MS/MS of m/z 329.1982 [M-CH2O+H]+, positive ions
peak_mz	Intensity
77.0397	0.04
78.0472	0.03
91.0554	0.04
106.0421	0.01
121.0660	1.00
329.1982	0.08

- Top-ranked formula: C19H26N4O3
- Product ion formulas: 121.0660 C8H9O+, 91.0554 C7H7+, 77.0397 C6H5+
- To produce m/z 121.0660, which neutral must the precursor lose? C10H16N4O
- Any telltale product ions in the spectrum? 91.0554 = benzyl/tropylium; 77.0397 = phenyl
- Putative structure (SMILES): CC(NCC1OCCN(C)C1c1cncn1C)c1ccc2c(c1)OCO2
- Instrument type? Bruker timsTOF Pro 2
- Which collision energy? stepped 20/40/60 eV
- CCS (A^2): 180.0
